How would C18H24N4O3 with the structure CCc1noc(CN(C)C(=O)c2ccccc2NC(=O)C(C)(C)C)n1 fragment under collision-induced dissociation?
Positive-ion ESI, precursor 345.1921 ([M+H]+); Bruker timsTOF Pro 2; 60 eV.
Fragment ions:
m/z	Abundance	annotation
77.040	590	C6H5+
79.053	123
92.050	499	C6H6N+
99.057	454	C4H7N2O+
105.072	321
107.060	204
133.103	1000
136.053	285	C6H6N3O+
145.089	489	C10H11N+
160.112	344	C11H14N+
164.084	322
204.106	165
269.195	32
CCS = 277.6
